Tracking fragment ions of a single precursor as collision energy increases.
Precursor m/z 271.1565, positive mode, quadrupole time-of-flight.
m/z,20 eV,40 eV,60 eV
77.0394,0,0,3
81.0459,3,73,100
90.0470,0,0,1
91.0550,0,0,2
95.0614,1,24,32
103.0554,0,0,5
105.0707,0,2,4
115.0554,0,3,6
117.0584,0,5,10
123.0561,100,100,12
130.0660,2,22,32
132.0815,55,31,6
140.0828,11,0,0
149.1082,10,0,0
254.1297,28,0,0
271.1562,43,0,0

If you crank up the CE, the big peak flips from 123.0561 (C6H7N2O+) to 81.0459 (C4H5N2+).
- Precursor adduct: [M+H]+
- For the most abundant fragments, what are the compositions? 254.1297 C15H16N3O+; 140.0828 C6H10N3O+; 132.0815 C9H10N+; 130.0660 C9H8N+; 123.0561 C6H7N2O+; 117.0584 C8H7N+; 95.0614 C5H7N2+; 81.0459 C4H5N2+
- Anyone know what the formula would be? C15H18N4O
- Structure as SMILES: c1c[nH]c(CCC(=O)N2Cc3ccccc3C(N)C2)n1
- What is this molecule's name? 1-(4-amino-1,2,3,4-tetrahydroisoquinolin-2-yl)-3-(1H-imidazol-2-yl)propan-1-one
